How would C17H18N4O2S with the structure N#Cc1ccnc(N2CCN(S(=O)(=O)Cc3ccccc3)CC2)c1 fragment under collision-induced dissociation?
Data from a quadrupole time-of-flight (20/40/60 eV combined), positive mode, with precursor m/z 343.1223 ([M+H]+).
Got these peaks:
strong (>30%): 91.055 [C7H7+]
medium (5-30%): 187.099 [C10H11N4+] 279.162 343.123 [C17H19N4O2S+]
weak (<5%): 146.072 [C8H8N3+]
